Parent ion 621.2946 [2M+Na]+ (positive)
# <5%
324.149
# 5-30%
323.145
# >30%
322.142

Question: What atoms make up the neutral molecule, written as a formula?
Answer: C18H21NO3
Question: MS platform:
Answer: Bruker timsTOF Pro 2
Question: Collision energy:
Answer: 20 eV
Question: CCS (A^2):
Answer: 241.4
